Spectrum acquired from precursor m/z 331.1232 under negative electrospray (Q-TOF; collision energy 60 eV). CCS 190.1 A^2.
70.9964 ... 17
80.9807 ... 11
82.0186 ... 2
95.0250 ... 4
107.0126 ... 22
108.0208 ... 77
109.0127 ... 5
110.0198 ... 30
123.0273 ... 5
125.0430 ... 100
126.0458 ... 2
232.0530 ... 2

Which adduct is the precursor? [M-H]-
What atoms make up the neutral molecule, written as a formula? C16H20N4O2S
Parent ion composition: C16H19N4O2S-
Canonical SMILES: CCc1sc(C(=O)Nc2cnn(CC(=O)NC3CC3)c2)cc1C
